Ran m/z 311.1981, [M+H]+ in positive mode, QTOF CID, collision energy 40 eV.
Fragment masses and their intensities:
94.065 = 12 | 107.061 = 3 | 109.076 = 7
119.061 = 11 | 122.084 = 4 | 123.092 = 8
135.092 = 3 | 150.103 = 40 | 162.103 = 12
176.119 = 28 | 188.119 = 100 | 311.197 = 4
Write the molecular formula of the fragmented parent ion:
C17H23N6+
Give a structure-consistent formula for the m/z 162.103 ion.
C9H12N3+
From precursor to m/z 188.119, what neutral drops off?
C6H9N3
MolecularFormula:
C17H22N6
IHD?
10
Identify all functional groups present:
piperazine, pyrimidine
What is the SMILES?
Cc1cc(N2CCN(c3ccnc(C4CC4)n3)CC2)nc(C)n1
